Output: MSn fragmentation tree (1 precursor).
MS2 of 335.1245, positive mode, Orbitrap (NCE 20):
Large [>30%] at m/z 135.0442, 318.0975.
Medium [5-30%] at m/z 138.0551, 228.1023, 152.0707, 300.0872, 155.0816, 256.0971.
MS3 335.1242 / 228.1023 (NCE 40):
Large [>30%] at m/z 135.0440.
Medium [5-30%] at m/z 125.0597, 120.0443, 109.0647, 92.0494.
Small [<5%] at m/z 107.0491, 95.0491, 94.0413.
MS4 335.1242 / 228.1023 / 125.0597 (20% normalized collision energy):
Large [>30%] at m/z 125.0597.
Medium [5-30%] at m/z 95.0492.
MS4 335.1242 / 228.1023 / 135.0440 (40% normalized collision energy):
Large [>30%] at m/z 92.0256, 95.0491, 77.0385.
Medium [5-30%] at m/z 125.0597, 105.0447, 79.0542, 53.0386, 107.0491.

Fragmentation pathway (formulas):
C16H19N2O6+, minus C2H5NO4 gives C14H14NO2+, minus C7H5N gives C7H9O2+
C16H19N2O6+, minus C2H5NO4 gives C14H14NO2+, minus C6H7N gives C8H7O2+
Precursor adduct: [M+H]+. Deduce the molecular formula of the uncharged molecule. C16H18N2O6. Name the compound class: Carboxylic acids and derivatives / Amino acids, peptides, and analogues. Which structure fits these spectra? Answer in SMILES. COc1cccc(C(=O)NC2CC(N)(C(=O)O)C3C(C(=O)O)C23)c1.
